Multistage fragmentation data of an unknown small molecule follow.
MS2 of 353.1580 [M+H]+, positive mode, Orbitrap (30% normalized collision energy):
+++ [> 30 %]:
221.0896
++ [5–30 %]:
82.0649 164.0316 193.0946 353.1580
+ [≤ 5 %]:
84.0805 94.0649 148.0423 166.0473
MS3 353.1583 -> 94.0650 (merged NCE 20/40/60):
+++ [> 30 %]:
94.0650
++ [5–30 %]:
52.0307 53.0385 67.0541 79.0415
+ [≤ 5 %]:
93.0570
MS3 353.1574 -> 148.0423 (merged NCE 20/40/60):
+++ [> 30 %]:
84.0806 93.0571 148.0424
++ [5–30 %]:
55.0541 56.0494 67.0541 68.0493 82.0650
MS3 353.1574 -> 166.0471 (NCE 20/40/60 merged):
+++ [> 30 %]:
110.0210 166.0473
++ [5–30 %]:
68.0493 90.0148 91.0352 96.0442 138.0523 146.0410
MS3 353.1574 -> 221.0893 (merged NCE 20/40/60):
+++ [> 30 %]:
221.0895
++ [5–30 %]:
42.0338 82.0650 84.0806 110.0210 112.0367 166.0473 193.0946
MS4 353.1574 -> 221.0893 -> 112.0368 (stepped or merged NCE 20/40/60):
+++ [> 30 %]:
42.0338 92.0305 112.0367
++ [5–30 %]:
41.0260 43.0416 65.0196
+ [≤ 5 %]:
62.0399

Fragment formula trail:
C17H20F3N4O+ -(C11H12F3N3O)-> C6H8N+
C17H20F3N4O+ -(C11H13N3)-> C6H7F3NO+
C17H20F3N4O+ -(C8H8N2)-> C9H12F3N2O+ -(C6H7NO)-> C3H5F3N+
Formula	C17H19F3N4O
Smiles	Cc1nc2ccccc2n1C1CN(C2CCN(CC(F)(F)F)C2=O)C1
